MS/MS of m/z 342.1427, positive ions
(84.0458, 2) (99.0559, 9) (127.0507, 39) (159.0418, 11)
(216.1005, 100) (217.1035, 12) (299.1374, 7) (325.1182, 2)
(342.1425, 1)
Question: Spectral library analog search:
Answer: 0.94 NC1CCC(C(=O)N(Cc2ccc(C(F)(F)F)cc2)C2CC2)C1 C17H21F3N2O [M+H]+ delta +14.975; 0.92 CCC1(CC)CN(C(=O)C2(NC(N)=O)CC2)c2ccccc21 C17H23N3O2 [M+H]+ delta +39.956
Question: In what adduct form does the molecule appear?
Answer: [M+H]+
Question: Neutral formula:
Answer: C16H18F3N3O2
Question: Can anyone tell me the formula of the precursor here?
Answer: C16H19F3N3O2+
Question: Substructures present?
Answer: amide; urea; benzene ring; trifluoromethyl
Question: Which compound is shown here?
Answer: 1-(carbamoylamino)-N-cyclopropyl-N-{[4-(trifluoromethyl)phenyl]methyl}cyclopropane-1-carboxamide
Question: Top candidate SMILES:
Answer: NC(=O)NC1(C(=O)N(Cc2ccc(C(F)(F)F)cc2)C2CC2)CC1
Question: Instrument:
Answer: Bruker timsTOF Pro 2
Question: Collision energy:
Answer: 20 eV
Question: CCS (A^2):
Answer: 248.9
